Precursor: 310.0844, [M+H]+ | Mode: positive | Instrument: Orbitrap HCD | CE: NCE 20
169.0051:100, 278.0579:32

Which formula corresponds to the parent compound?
C15H16ClNO4
Which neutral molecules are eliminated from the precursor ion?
CH4O (methanol) to 278.0579
Which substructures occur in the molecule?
amide; methoxy; benzene ring; furan; aryl chloride
Compound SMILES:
COc1ccc(Cl)cc1C(=O)NCC(OC)c1ccco1
